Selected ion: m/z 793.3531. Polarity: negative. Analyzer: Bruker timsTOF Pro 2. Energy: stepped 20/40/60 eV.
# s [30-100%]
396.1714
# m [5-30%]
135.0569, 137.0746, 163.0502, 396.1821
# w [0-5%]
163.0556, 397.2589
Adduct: [2M-H]-
Neutral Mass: 397.1790
Formula: C25H23N3O2
Smiles: Cc1nc(C)c(CC(=O)NC(c2ccccc2)c2cccc3ccccc23)c(=O)[nH]1
